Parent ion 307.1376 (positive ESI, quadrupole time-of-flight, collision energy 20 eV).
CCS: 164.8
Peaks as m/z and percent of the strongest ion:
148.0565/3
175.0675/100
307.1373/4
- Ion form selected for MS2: [M+H]+
- Chemical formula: C15H16F2N4O
- SMILES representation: C(c1ccnn1-c1ccc(F)cc1)N1CC(F)CC1C(N)=O
